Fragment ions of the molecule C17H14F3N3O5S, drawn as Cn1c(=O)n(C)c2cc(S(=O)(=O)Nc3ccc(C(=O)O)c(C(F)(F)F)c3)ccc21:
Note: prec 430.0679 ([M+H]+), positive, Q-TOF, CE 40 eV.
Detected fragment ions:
+++, over 30%:
161.072, 162.079, 177.066
++, 5 to 30%:
225.034
+, up to 5%:
133.077
CCS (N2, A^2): 179.8
